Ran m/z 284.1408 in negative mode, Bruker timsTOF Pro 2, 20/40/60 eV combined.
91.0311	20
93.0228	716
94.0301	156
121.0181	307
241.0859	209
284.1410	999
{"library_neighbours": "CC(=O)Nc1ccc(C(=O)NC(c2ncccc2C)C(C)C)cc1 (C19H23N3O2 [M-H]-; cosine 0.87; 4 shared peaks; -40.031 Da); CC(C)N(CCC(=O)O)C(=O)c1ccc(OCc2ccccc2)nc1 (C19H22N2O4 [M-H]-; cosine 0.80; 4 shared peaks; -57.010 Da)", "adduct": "[M-H]-", "neutral_mass": "285.1477", "formula": "C16H19N3O2", "groups": "amide, pyridine", "smiles": "Cc1cccnc1C(NC(=O)c1ccc(O)nc1)C(C)C"}
